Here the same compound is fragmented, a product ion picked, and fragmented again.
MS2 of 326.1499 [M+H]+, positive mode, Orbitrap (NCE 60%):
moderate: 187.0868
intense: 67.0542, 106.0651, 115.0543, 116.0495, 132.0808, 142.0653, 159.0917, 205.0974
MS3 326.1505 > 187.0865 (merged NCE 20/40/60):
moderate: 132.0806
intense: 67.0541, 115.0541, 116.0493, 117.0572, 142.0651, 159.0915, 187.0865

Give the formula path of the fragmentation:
C18H20N3O3+ -(C7H9NO2)-> C11H11N2O+
{"formula": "C18H19N3O3", "smiles": "O=C(O)c1cccc(N2CCCC(C(=O)Nc3ccccc3)C2)n1"}
